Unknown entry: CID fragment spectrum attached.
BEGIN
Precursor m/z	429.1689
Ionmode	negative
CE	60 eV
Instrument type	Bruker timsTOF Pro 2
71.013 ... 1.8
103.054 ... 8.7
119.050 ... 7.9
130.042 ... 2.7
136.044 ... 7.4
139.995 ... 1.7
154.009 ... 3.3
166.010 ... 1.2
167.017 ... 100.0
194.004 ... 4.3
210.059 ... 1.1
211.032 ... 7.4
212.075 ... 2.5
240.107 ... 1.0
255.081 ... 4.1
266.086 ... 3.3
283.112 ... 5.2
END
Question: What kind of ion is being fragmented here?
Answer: [M+HCOO]-
Question: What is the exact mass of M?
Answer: 384.1719
Question: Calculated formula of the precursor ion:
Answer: C19H29N2O7S-
Question: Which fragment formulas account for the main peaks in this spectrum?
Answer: 283.112 C13H19N2O3S-, 266.086 C13H16NO3S-, 255.081 C11H15N2O3S-, 194.004 C9H6O3S-, 167.017 C8H7O2S-, 154.009 C7H6O2S-, 136.044 C4H10NO2S-, 103.054 C8H7-
Question: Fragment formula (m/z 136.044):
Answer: C4H10NO2S-
Question: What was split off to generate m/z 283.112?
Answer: C6H10O4
Question: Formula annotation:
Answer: C18H28N2O5S
Question: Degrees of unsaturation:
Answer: 6
Question: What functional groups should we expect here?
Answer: amide; alcohol; sulfonamide; benzene ring
Question: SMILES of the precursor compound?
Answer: CCN(CC)S(=O)(=O)c1ccc(CCC(=O)NCC2(O)CCOC2)cc1
Question: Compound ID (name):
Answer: 3-[4-(diethylsulfamoyl)phenyl]-N-[(3-hydroxyoxolan-3-yl)methyl]propanamide
